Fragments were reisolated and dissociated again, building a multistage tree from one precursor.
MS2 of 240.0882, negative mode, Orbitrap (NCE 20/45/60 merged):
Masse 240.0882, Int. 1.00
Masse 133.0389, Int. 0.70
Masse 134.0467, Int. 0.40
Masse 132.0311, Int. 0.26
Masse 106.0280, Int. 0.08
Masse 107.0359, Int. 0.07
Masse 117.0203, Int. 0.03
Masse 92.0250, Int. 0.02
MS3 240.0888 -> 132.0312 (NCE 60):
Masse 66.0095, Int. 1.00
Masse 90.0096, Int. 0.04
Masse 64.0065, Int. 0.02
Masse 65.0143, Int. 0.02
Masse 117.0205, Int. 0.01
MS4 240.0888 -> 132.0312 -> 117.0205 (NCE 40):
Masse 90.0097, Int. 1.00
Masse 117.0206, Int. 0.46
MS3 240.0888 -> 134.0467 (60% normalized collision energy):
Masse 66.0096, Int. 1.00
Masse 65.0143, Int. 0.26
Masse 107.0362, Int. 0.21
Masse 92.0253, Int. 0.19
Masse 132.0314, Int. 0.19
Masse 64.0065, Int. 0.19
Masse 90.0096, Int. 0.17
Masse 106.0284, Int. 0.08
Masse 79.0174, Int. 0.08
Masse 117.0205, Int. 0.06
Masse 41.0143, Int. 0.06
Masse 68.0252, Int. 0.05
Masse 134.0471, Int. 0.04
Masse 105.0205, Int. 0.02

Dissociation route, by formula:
C12H10N5O- -(C7H8O)-> C5H2N5- -(HN)-> C5HN4-
C12H10N5O- -(C7H6O)-> C5H4N5-
Question: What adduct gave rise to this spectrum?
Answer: [M-H]-
Question: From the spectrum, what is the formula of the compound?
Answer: C12H11N5O
Question: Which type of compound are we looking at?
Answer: Imidazopyrimidines / Purines and purine derivatives
Question: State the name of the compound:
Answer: 3-[(9H-purin-6-ylamino)methyl]phenol
Question: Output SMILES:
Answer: Oc1cccc(CNc2ncnc3nc[nH]c23)c1
